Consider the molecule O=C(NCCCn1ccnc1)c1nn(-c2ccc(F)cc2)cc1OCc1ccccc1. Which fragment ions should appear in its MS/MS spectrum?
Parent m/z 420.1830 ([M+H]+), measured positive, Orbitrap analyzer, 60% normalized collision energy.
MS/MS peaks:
abundant [above 30% of base peak]: 91.0538 [C7H7+]; 111.0548; 205.0404 [C10H6FN2O2+]
less abundant [5-30%]: 122.0396; 123.0474; 151.0423; 223.0510 [C13H7N2O2+]; 261.0904
low abundance [below 5%]: 65.0382; 83.0236; 179.0925; 204.0567 [C10H7FN3O+]
